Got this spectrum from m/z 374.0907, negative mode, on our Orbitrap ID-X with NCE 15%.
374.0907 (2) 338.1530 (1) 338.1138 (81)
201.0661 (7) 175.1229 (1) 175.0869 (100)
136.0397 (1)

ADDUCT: [M+Cl]-
NEUTRAL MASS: 339.1219
CANDIDATE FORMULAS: C18H17N3O4 (-1.8 ppm), C19H18FN3S (+2.2 ppm), C11H22F4NO4P (-2.8 ppm); 31 CHNOPSFCl formulas within 5 ppm
FORMULA: C18H17N3O4
FRAGMENTS: 338.1138 C18H16N3O4-; 201.0661 C11H9N2O2-; 175.0869 C10H11N2O-
GROUPS: amide; urea; benzene ring
SMILES: CNC(=O)C1Cc2ccccc2N1C(=O)Nc1ccc2c(c1)OCO2
